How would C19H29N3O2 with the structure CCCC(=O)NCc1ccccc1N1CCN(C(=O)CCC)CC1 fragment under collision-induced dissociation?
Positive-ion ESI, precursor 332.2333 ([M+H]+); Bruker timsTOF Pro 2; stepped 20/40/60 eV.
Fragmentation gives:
• 91.055 Th, 3.9 = C7H7+
• 118.066 Th, 11.5 = C8H8N+
• 120.082 Th, 27.9 = C8H10N+
• 130.066 Th, 5.6 = C9H8N+
• 131.073 Th, 7.5 = C9H9N+
• 132.079 Th, 5.3
• 140.108 Th, 5.3 = C8H14NO+
• 146.097 Th, 27.7 = C10H12N+
• 163.124 Th, 27.0 = C10H15N2+
• 174.116 Th, 14.0 = C11H14N2+
• 175.124 Th, 89.4 = C11H15N2+
• 233.165 Th, 58.3 = C14H21N2O+
• 245.165 Th, 89.8 = C15H21N2O+
• 262.192 Th, 5.8 = C15H24N3O+
• 332.234 Th, 100.0 = C19H30N3O2+
Collision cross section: 184.3
